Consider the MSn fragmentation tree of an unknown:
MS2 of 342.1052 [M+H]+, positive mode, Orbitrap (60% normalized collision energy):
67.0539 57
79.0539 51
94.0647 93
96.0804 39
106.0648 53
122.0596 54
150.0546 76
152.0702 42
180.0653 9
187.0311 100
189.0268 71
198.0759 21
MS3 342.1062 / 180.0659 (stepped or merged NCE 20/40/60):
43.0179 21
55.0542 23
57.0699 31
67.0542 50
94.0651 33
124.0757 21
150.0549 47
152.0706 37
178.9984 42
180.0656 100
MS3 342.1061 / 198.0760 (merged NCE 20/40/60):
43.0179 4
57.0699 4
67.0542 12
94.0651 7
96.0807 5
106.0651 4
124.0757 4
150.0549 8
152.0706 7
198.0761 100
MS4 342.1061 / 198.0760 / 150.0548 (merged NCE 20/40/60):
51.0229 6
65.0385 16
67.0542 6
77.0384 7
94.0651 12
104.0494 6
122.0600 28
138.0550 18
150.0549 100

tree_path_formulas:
C15H15F3N3O3+, minus C6H5F3N2 gives C9H10NO3+
So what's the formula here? C15H14F3N3O3
Deduced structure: O=C(Nc1ccc(C(F)(F)F)nc1)c1coc(C2CCOCC2)n1
